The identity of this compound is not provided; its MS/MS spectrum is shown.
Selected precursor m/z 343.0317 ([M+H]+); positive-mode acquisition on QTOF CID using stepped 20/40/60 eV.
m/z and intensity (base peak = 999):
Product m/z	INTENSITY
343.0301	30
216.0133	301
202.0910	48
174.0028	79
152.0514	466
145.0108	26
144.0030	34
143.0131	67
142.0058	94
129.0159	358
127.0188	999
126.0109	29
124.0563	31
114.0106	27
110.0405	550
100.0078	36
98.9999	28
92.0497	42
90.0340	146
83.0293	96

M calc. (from [M+H]+): 343.0317 - 1.0073 = 342.0244 Da
Taking C14H12ClFN2O3S from the 140 candidates at 10 ppm (+0.9 ppm error, RDBE 9).
Taking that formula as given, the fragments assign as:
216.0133 C8H7FNO3S+, loss of C6H6ClN
174.0028 C6H5FNO2S+, loss of C8H8ClNO
152.0514 C8H7FNO+, loss of C6H6ClNO2S
124.0563 C7H7FN+, loss of C7H6ClNO3S
110.0405 C6H5FN+, loss of C8H8ClNO3S
92.0497 C6H6N+, loss of C8H7ClFNO3S
90.0340 C6H4N+, loss of C8H9ClFNO3S
Suggested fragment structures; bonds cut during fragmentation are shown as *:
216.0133 *S(=O)(=O)c1ccc(F)c(NC(C)=O)c1
152.0514 *c1ccc(F)c(NC(C)=O)c1
110.0405 *Nc1cc(*)ccc1F
92.0497 *Nc1cccc(*)c1
Formula C14H12ClFN2O3S - structure CC(=O)Nc1cc(S(=O)(=O)Nc2cccc(Cl)c2)ccc1F.
